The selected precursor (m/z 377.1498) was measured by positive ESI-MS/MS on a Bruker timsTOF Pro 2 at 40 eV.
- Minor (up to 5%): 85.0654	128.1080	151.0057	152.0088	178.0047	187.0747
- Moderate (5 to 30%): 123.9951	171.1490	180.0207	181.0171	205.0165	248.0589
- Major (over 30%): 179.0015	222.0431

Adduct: [M+H]+
Formula: C17H21ClN6O2
Precursor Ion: C17H22ClN6O2+
Fragments: 180.0207 C9H7ClNO+; 171.1490 C9H19N2O+; 123.9951 C6H3ClN+; 85.0654 C5H9O+
Smiles: O=C(c1cc(Cl)ccc1-n1cnnn1)N1CCN(CC2CCCO2)CC1
Name: 1-[5-chloro-2-(1H-1,2,3,4-tetrazol-1-yl)benzoyl]-4-[(oxolan-2-yl)methyl]piperazine
